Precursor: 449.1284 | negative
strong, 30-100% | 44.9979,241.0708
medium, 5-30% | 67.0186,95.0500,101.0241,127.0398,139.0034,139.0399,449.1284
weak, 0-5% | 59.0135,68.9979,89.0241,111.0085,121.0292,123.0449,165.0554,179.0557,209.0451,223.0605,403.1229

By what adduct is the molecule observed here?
[M+HCOO]-
Predicted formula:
C17H24O11
Hallmark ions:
59.0135 = acetate or sugar cross-ring ion
Assign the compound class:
Terpene glycosides
Metabolite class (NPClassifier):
Terpenoids > Monoterpenoids > Iridoids monoterpenoids
Please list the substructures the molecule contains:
ester; ketone; alcohol; methoxy; glycoside
Which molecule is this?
Hastatoside
Tentative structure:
COC(=O)C1=COC(OC2OC(CO)C(O)C(O)C2O)C2C(C)CC(=O)C12O
Documented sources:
Verbena officinalis, Penstemon secundiflorus, Verbena hastata, Penstemon nitidus, among others
Instrument:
Orbitrap ID-X
Which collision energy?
NCE 15/20/60 merged
